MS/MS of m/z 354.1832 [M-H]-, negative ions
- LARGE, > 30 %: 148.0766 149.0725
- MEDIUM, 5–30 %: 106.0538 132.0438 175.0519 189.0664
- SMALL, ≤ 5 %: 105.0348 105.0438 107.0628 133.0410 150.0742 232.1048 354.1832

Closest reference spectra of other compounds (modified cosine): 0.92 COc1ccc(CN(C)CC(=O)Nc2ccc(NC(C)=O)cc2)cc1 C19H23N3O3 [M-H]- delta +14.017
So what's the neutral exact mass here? 355.1896
So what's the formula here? C20H25N3O3
Which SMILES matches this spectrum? COc1ccc(CN(C)CC(=O)Nc2ccc(NC(C)=O)cc2)cc1C
Which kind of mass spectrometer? Bruker timsTOF Pro 2
Collision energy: 40 eV
Collision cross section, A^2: 201.8
